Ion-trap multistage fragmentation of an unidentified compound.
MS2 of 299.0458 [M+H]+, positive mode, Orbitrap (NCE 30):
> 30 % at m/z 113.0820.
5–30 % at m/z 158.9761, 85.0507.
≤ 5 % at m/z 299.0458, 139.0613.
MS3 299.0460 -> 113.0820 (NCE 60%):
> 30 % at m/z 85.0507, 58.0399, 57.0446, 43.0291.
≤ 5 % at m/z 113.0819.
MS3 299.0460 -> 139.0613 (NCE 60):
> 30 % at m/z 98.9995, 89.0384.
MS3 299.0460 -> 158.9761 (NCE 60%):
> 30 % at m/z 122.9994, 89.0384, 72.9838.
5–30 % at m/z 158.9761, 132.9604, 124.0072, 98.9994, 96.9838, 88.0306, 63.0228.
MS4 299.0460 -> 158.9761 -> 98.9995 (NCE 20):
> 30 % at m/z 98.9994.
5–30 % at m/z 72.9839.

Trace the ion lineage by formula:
C12H13Cl2N4O+ -(C8H4Cl2O)-> C4H9N4+
C12H13Cl2N4O+ -(C7H6Cl2)-> C5H7N4O+
C12H13Cl2N4O+ -(C5H8N4O)-> C7H5Cl2+ -(C2HCl)-> C5H4Cl+
{"formula": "C12H12Cl2N4O", "smiles": "CCn1cnnc1NC(=O)Cc1ccc(Cl)c(Cl)c1"}
